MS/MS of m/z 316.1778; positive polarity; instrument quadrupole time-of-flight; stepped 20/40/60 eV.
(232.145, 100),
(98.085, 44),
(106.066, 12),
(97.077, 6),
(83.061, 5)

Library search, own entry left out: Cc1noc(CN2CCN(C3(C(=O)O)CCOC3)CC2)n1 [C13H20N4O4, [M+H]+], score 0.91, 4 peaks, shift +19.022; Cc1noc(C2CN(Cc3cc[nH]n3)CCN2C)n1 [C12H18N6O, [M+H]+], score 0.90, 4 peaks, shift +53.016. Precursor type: [M+H]+. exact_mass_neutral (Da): 315.1695. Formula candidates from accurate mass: C16H21N5O2 (+3.2 ppm), C8H26ClN9S (-4.8 ppm), C11H27FN3O4P (-5.7 ppm), C15H25NO6 (+7.4 ppm); 23 CHNOPSFCl formulas within 10 ppm. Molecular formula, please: C16H21N5O2. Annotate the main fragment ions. 232.145 C13H18N3O+; 106.066 C7H8N+; 98.085 C5H10N2+; 97.077 C5H9N2+; 83.061 C4H7N2+. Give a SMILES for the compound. C(=O)(c1ncccc1CC)N1CCN(C)C(c2nc(C)no2)C1.
